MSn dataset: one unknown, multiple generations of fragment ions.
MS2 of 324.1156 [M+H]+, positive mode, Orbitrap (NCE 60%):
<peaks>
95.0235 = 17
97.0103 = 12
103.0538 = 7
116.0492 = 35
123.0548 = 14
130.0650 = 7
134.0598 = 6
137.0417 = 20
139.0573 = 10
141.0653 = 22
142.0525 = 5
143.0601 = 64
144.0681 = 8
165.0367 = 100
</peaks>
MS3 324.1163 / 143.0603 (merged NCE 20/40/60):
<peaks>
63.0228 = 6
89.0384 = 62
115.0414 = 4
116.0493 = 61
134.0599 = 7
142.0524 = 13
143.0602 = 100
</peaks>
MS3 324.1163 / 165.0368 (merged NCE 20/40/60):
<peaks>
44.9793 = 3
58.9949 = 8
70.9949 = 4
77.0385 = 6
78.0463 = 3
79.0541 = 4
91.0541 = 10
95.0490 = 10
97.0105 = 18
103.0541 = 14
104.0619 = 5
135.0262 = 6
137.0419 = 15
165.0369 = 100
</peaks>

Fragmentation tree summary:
C18H18N3OS+, minus C9H11NOS gives C9H7N2+
C18H18N3OS+, minus C9H9N3 gives C9H9OS+
Suggest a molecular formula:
C18H17N3OS
Q: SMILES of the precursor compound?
O=C(NN=Cc1c[nH]c2ccccc12)c1csc2c1CCCC2
